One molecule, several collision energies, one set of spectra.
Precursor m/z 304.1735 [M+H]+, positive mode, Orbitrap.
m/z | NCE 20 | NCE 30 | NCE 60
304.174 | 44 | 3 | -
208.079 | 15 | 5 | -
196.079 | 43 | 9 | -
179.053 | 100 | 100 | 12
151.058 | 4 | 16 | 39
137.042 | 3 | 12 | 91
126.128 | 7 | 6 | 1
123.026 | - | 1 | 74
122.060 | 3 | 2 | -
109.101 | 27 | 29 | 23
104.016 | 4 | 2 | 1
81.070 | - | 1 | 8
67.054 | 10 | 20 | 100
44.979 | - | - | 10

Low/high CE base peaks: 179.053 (C10H11OS+) / 67.054 (C5H7+).
Q: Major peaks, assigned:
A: 208.079 C11H14NOS+; 196.079 C10H14NOS+; 179.053 C10H11OS+; 151.058 C9H11S+; 137.042 C8H9S+; 123.026 C7H7S+; 109.101 C8H13+; 67.054 C5H7+
Q: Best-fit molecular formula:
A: C18H25NOS
Q: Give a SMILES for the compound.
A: Cc1ccc(SCCC(=O)NCCC2=CCCCC2)cc1
